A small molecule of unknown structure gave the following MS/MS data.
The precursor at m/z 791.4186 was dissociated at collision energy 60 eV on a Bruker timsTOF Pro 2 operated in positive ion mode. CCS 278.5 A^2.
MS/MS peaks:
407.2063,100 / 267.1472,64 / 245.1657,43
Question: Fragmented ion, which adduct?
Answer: [2M+Na]+
Question: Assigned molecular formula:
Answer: C21H28N4O3
Question: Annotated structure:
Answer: CN(C)C(=O)c1cccc(CN2CCCCC2c2nnc(C3CCCO3)o2)c1
Question: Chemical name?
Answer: N,N-dimethyl-3-[(2-{5-[(2R)-oxolan-2-yl]-1,3,4-oxadiazol-2-yl}piperidin-1-yl)methyl]benzamide
